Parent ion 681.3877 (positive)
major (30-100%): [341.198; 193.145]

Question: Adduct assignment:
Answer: [2M+H]+
Question: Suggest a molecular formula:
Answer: C19H24N4O2
Question: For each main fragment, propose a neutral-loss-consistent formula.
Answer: 341.198 C19H25N4O2+; 193.145 C10H17N4+
Question: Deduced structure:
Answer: c1cc(CC)cc(C(=O)N2CCC(c3nncn3C3CC3)CC2)c1O
Question: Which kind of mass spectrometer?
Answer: Bruker timsTOF Pro 2
Question: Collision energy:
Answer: 40 eV
Question: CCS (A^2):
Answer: 256.7
